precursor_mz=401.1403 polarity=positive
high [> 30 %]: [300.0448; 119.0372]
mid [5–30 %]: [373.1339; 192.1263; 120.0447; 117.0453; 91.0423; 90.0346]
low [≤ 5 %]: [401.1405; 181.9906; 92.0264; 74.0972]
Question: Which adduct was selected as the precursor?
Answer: [M+H]+
Question: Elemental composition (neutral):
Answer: C18H20N6O3S
Question: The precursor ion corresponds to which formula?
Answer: C18H21N6O3S+
Question: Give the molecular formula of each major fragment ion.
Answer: 120.0447 C7H6NO+, 91.0423 C6H5N+, 90.0346 C6H4N+
Question: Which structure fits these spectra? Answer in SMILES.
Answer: S(=O)(=O)(Nc1ccc(C(=O)N(CC)CC)cc1)c1cccc(-n2cnnn2)c1
Question: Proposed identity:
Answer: N,N-diethyl-4-[3-(1H-1,2,3,4-tetrazol-1-yl)benzenesulfonamido]benzamide
Question: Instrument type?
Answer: Bruker timsTOF Pro 2
Question: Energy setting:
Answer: 20/40/60 eV combined
Question: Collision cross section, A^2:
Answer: 187.9
